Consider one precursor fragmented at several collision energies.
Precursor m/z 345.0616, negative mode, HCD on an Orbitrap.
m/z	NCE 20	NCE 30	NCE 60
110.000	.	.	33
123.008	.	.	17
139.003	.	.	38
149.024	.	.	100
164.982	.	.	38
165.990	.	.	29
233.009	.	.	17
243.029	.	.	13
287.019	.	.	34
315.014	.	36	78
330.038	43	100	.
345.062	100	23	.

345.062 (C17H13O8-) dominates at low energy and 149.024 (C8H5O3-) at high energy.
Determine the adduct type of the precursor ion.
[M-H]-
Composition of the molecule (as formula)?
C17H14O8
npclassifier:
Shikimates and Phenylpropanoids / Flavonoids / Flavones
Which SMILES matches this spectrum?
COc1c(O)ccc(O)c1-c1cc(=O)c2c(O)cc(O)c(OC)c2o1
Proper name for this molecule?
Ganhuangenin
Dominant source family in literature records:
Lamiaceae
